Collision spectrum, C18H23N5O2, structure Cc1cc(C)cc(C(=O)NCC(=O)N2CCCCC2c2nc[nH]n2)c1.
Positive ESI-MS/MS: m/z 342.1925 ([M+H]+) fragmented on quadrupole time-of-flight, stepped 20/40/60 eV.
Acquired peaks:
- up to 5%: 70.0405, 79.0548, 103.0548
- 5 to 30%: 105.0707, 190.0872
- over 30%: 84.0814, 133.0658, 153.1143
